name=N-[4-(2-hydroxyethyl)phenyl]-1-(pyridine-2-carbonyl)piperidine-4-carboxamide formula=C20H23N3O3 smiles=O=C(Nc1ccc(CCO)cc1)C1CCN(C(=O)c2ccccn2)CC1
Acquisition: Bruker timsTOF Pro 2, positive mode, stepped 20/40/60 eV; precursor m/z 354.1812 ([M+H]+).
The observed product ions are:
strong (>30%): 78.0341 [C5H4N+] 106.0294 [C6H4NO+] 189.1028 [C11H13N2O+] 217.0978 [C12H13N2O2+] 354.1815 [C20H24N3O3+]
medium (5-30%): 135.0561 [C7H7N2O+] 188.1071 [C12H14NO+] 231.1492 [C14H19N2O+]
weak (<5%): 94.0655 [C6H8N+] 120.0815 [C8H10N+] 160.0762 [C10H10NO+] 171.0934 [C11H11N2+] 199.0865 [C12H11N2O+] 336.1688 [C20H22N3O2+]
